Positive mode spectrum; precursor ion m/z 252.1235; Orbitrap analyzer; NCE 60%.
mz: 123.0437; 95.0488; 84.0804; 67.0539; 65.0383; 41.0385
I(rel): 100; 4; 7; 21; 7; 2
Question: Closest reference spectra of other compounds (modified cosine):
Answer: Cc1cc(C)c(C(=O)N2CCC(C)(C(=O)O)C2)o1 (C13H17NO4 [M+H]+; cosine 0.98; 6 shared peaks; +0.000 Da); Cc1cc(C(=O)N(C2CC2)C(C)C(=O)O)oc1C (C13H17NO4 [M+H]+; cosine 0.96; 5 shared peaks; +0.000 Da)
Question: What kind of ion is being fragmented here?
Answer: [M+H]+
Question: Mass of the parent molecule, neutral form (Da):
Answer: 251.1158
Question: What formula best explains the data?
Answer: C13H17NO4
Question: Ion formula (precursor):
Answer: C13H18NO4+
Question: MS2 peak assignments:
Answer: 123.0437 C7H7O2+; 95.0488 C6H7O+; 84.0804 C5H10N+; 67.0539 C5H7+; 65.0383 C5H5+
Question: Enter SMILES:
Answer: Cc1cc(C)c(C(=O)N2CCCCC2C(=O)O)o1
